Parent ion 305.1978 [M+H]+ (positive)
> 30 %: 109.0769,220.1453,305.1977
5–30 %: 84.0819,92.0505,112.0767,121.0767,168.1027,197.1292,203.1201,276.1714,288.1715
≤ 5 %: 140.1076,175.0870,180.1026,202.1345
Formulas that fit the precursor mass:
C16H24N4O2 (+2.0 ppm), C16H32OS2 (+3.5 ppm), C11H25ClN8 (+4.8 ppm); 12 CHNOPSFCl formulas within 10 ppm
Write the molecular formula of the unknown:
C16H24N4O2
Fragment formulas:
220.1453 C12H18N3O+; 168.1027 C9H14NO2+; 112.0767 C6H10NO+; 109.0769 C6H9N2+; 84.0819 C5H10N+
Proposed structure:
Cc1cccc(NC(=O)C2CCCN(C(=O)C(C)CN)C2)n1
Which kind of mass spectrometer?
Bruker timsTOF Pro 2
Energy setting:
stepped 20/40/60 eV
Collision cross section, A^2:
170.8
